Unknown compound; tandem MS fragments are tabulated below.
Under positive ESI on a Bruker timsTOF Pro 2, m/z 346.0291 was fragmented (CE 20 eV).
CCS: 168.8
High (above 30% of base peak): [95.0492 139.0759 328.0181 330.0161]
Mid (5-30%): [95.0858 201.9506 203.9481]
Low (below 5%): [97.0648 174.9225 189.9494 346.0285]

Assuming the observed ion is [M+H]+, M is 346.0291 - 1.0073 = 345.0218 Da.
Allowing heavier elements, C13H16BrNO5 fits at +1.9 ppm (RDBE 6).
MS2 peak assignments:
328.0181 C13H15BrNO4+, loss of water (H2O)
201.9506 C6H5BrNO2+, loss of C7H12O3
189.9494 C5H5BrNO2+, loss of C8H12O3
139.0759 C8H11O2+, loss of C5H6BrNO3
95.0858 C7H11+, loss of C6H6BrNO5
95.0492 C6H7O+, loss of C7H10BrNO4
Formula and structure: C13H16BrNO5; c1cc(C(=O)NCC(C(=O)O)C2CCOCC2)oc1Br
